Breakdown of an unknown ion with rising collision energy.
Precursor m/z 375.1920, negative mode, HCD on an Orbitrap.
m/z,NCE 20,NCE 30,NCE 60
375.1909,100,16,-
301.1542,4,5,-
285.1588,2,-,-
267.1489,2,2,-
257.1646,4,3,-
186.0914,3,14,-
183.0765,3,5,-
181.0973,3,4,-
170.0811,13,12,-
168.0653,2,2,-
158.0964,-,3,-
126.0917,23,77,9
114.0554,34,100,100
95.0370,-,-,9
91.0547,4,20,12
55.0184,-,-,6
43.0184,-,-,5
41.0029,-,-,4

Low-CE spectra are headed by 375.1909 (C20H27N2O5-); high-CE spectra are headed by 114.0554 (C5H8NO2-).
1. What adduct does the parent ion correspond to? [M-H]-
2. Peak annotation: 186.0914 C12H12NO-; 170.0811 C8H12NO3-; 126.0917 C7H12NO-; 114.0554 C5H8NO2-; 91.0547 C7H7-
3. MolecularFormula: C20H28N2O5
4. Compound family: Carboxylic acids and derivatives / Amino acids, peptides, and analogues
5. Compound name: enalapril
6. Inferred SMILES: CCOC(=O)C(CCc1ccccc1)NC(C)C(=O)N1CCCC1C(=O)O
